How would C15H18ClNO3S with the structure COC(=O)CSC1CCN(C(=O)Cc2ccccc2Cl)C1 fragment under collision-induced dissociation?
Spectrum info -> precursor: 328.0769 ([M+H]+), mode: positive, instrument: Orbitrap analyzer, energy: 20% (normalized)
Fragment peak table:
mz <- c(70.0649, 99.0261, 125.0152, 127.0211, 144.0476, 159.0473, 176.0740, 182.0366, 222.0681, 268.0560, 296.0511, 328.0769)
intensity <- c(51, 2, 11, 2, 17, 13, 71, 3, 35, 2, 7, 100)
